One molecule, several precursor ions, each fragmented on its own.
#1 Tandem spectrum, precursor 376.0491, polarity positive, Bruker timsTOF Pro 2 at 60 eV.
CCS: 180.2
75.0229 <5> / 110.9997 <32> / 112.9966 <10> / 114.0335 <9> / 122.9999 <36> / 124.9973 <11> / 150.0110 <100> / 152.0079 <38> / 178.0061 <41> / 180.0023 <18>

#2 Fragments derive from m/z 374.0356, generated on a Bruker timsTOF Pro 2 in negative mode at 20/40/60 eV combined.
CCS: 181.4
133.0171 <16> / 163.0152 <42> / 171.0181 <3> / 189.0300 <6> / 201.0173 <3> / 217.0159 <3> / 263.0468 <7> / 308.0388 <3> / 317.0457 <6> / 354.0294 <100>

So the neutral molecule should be 375.0418 from 376.0491 as [M+H]+, 375.0429 from 374.0356 as [M-H]-.
Question: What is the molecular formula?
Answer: C17H11ClFN3O4
Question: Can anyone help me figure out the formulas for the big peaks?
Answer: from the [M-H]- precursor, 354.0294 C17H9ClN3O4-; 163.0152 C7H3N2O3-
Question: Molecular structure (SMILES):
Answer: Cc1onc(-c2ccccc2Cl)c1C(=O)Nc1cc([N+](=O)[O-])ccc1F
